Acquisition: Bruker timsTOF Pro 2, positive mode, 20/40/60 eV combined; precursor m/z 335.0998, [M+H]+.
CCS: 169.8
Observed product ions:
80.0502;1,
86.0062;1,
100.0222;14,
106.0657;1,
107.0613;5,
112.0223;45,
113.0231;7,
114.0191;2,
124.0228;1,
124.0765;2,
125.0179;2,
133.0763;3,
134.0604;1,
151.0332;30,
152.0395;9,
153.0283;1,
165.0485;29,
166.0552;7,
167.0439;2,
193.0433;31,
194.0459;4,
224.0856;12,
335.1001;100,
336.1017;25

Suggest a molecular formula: C15H18N4OS2. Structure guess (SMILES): Cc1cn2c(CCC(=O)N(C)CCc3nccs3)csc2n1. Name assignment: N-methyl-3-{6-methylimidazo[2,1-b][1,3]thiazol-3-yl}-N-[2-(1,3-thiazol-2-yl)ethyl]propanamide.
